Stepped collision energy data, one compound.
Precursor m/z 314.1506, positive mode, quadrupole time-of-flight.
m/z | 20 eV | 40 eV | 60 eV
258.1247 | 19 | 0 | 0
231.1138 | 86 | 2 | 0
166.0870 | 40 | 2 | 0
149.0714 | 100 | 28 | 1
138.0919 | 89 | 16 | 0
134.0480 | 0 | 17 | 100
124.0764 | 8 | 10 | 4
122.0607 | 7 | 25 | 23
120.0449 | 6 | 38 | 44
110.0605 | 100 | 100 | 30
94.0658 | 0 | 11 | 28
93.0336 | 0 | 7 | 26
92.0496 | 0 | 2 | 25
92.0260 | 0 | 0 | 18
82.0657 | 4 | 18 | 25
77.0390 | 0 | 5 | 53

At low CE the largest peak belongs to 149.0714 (C8H9N2O+); by high CE, 134.0480 (C7H6N2O+) is largest.
adduct	[M+H]+
fragments	258.1247 C14H16N3O2+, 149.0714 C8H9N2O+, 138.0919 C8H12NO+, 134.0480 C7H6N2O+, 124.0764 C7H10NO+, 122.0607 C7H8NO+, 120.0449 C7H6NO+, 110.0605 C6H8NO+
formula	C17H19N3O3
smiles	CCc1noc(CC)c1Cc1nc(-c2ccccc2OC)no1
